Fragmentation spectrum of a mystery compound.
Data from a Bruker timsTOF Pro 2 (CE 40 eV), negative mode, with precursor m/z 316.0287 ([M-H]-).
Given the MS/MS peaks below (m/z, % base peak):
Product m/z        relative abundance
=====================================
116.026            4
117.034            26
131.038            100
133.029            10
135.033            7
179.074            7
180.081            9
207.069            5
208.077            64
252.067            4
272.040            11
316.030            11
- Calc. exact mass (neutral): 317.0358
- Which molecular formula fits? C15H11NO5S
- Does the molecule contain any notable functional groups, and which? carboxylic acid; aniline nitrogen; sulfonamide; benzene ring; furan
- Exam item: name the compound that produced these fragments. 4-(1-benzofuran-2-sulfonamido)benzoic acid
- Propose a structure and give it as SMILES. c1ccc2oc(S(=O)(=O)Nc3ccc(C(=O)O)cc3)cc2c1
